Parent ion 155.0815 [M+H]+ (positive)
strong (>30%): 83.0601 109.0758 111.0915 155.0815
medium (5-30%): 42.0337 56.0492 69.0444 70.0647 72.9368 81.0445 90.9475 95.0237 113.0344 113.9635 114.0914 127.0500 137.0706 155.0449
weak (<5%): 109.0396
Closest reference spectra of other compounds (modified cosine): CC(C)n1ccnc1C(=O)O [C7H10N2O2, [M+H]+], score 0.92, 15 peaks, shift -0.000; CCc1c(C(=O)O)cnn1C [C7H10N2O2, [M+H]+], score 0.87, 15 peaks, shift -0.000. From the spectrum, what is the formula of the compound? C7H10N2O2. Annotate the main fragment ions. 127.0500 C5H7N2O2+, 111.0915 C6H11N2+, 109.0758 C6H9N2+, 83.0601 C4H7N2+, 81.0445 C4H5N2+. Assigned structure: Cc1cc(CC(=O)O)n(C)n1. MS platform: Orbitrap ID-X. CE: NCE 30.
